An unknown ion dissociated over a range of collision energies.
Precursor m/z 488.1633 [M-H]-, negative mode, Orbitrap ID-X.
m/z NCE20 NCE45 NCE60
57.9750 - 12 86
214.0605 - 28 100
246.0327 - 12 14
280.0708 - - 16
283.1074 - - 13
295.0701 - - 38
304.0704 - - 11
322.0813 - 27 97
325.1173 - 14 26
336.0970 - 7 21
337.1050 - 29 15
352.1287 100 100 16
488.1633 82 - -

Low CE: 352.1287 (C19H18N3O4-) most intense. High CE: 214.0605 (C11H8N3O2-) most intense.
{"fragments": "352.1287 C19H18N3O4-; 336.0970 C18H14N3O4-; 322.0813 C17H12N3O4-; 304.0704 C17H10N3O3-; 295.0701 C16H11N2O4-; 280.0708 C15H10N3O3-; 246.0327 C11H8N3O2S-; 214.0605 C11H8N3O2-", "formula": "C27H27N3O4S", "smiles": "COc1ccc(C2C3=C(CCCC3=O)Nc3[nH]c(SCc4ccc(C)cc4)nc(=O)c32)cc1OC"}
